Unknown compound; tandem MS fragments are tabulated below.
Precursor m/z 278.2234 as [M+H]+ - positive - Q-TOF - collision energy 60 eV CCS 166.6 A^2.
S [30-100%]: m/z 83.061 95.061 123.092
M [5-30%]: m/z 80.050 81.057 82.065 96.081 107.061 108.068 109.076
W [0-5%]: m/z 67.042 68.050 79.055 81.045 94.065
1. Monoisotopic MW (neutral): 277.2154
2. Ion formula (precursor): C16H28N3O+
3. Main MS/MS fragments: 123.092 C7H11N2+, 109.076 C6H9N2+, 108.068 C6H8N2+, 96.081 C6H10N+, 83.061 C4H7N2+, 82.065 C5H8N+, 81.057 C5H7N+, 80.050 C5H6N+
4. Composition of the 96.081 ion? C6H10N+
5. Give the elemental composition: C16H27N3O
6. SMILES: CC(C)C1N(C(=O)C(C)(C)c2cnn(C)c2)CC1(C)C
